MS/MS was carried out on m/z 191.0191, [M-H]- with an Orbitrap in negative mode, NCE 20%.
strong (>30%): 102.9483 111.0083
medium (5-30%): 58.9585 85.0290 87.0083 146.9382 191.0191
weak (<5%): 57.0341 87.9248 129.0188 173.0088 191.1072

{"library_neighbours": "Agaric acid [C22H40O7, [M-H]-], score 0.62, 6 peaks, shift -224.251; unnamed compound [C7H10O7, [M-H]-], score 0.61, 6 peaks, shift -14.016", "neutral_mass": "192.0270", "candidate_formulas": "C7H7ClF2N2 (-1.1 ppm), C5H3F3N4O (+2.5 ppm), C6H8O7 (-3.3 ppm), C7H9FO3S (+3.8 ppm)", "formula": "C6H8O7", "precursor_ion": "C6H7O7-"}
